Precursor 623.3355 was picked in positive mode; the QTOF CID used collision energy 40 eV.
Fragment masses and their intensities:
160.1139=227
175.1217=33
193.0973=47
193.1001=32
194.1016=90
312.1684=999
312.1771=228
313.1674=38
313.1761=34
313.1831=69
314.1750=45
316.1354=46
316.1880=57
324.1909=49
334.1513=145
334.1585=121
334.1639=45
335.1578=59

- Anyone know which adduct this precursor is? [2M+H]+
- Best-fit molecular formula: C18H21N3O2
- Exercise: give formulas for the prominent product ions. 193.0973 C10H13N2O2+; 175.1217 C11H15N2+; 160.1139 C11H14N+
- Identity: 5-(1,3-dimethyl-2,3,4,5-tetrahydro-1H-1,4-benzodiazepine-4-carbonyl)-1-methyl-1,2-dihydropyridin-2-one
- Propose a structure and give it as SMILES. CN1CC(C)N(C(=O)c2ccc(=O)n(C)c2)Cc2ccccc21
